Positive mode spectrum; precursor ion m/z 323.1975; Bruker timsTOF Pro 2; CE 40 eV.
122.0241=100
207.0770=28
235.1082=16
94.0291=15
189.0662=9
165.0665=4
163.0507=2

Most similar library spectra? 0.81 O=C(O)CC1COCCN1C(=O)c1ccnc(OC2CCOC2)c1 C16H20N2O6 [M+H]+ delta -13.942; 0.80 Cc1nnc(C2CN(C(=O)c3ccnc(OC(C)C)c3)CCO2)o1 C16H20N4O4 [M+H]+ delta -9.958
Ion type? [M+H]+
Candidate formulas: C14H27FN2O5 (-0.5 ppm), C17H26N2O4 (+3.0 ppm), C10H23FN8O3 (+7.8 ppm), C22H26O2 (-9.5 ppm), C13H28FN4O2P (-9.8 ppm); 24 CHNOPSFCl formulas within 10 ppm
Formula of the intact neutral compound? C17H26N2O4
Which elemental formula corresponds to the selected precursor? C17H27N2O4+
What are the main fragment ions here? 235.1082 C12H15N2O3+, 207.0770 C10H11N2O3+, 189.0662 C10H9N2O2+, 165.0665 C8H9N2O2+, 122.0241 C6H4NO2+, 94.0291 C5H4NO+
How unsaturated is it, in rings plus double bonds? 6
Any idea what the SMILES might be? CCC(C)Oc1cc(C(=O)N2CCOCC2CCOC)ccn1
